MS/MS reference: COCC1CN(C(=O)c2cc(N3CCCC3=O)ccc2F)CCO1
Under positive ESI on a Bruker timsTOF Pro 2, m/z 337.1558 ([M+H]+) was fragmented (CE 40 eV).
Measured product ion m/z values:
big peaks (30-100%): [206.062 [C11H9FNO2+]]
mid-size peaks (5-30%): [150.036 [C8H5FNO+] 178.067 [C10H9FNO+]]
Ion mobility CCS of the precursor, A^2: 175.4
